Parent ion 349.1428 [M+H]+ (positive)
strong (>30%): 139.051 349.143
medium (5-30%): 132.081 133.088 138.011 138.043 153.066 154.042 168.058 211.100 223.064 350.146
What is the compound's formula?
C17H21ClN4O2
What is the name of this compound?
1-(4-chlorophenyl)-4-(5-methoxy-1,3-dimethyl-1H-pyrazole-4-carbonyl)piperazine
Structure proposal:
c1cc(Cl)ccc1N1CCN(C(=O)c2c(C)nn(C)c2OC)CC1
Instrument:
Bruker timsTOF Pro 2
CE:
stepped 20/40/60 eV
CCS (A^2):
189.2
